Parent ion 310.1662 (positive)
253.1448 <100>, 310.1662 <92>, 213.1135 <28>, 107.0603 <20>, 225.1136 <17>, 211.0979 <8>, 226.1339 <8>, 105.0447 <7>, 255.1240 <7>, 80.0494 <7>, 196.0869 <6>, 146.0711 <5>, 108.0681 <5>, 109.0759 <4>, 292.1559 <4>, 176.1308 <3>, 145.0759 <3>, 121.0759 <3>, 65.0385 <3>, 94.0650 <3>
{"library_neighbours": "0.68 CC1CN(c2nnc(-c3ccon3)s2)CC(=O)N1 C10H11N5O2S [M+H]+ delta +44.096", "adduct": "[M+H]+", "candidate_formulas": "C17H19N5O (-0.1 ppm), C9H20F5N5O (+0.4 ppm), C14H28FNOS2 (-2.3 ppm); 11 CHNOPSFCl formulas within 5 ppm", "formula": "C17H19N5O", "precursor_ion": "C17H20N5O+", "groups": "pyridine; pyrimidine", "smiles": "CC1=NOC(CNc2nc(-c3cccnc3)nc3c2CCC3)C1", "instrument": "Orbitrap ID-X, MSn scans merged into one pseudo-MS2", "collision_energy": "stepped or merged NCE 20/40/45/60"}
